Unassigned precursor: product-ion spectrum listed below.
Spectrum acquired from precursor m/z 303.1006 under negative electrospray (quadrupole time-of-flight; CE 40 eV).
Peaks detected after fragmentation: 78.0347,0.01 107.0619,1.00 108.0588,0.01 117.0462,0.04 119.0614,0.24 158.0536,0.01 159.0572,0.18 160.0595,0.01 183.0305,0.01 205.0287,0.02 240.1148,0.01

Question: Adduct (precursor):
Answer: [M-H]-
Question: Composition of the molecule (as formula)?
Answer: C15H17ClN4O
Question: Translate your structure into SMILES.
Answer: CNc1ccc(Cl)c(C(=O)N2CCCC2c2ccn[nH]2)c1
Question: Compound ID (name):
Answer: 4-chloro-N-methyl-3-[2-(1H-pyrazol-5-yl)pyrrolidine-1-carbonyl]aniline
